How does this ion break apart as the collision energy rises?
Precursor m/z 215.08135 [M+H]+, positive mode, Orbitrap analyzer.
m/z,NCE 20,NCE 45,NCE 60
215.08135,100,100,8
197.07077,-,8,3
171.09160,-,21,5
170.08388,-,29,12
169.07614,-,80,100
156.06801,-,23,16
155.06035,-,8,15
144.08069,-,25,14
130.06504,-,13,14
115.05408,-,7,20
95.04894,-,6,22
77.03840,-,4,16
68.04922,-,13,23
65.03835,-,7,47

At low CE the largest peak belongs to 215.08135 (C12H11N2O2+); by high CE, 169.07614 (C11H9N2+) is largest.
Peak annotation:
171.09160 C11H11N2+, 170.08388 C11H10N2+, 169.07614 C11H9N2+, 156.06801 C10H8N2+, 155.06035 C10H7N2+, 95.04894 C6H7O+, 77.03840 C6H5+
Formula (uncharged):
C12H10N2O2
Proposed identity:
4-(6-METHYLPYRIDAZIN-3-YL)BENZOIC ACID
Which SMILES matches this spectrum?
Cc1ccc(-c2ccc(C(=O)O)cc2)nn1
